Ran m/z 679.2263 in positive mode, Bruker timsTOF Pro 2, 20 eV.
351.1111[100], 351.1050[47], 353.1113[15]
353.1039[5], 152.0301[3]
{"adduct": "[2M+Na]+", "formula": "C15H21ClN2O4"}
